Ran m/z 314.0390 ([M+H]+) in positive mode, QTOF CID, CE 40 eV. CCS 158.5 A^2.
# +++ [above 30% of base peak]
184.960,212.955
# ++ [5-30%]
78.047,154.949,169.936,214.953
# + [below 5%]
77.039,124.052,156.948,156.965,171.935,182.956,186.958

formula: C13H16BrNO3
smiles: COc1ccc(Br)c(C(=O)N2CCOC(C)C2)c1
